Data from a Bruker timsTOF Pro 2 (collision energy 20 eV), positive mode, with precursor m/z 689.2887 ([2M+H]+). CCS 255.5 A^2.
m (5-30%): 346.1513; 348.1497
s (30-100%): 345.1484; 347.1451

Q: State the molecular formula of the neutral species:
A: C18H21ClN4O
Q: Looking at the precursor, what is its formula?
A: C36H43Cl2N8O2+
Q: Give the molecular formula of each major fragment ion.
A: 345.1484 C18H22ClN4O+
